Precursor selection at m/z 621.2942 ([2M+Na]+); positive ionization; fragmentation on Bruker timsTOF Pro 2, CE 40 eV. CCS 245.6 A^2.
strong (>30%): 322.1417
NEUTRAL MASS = 299.1521
FORMULA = C18H21NO3
RDBE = 9
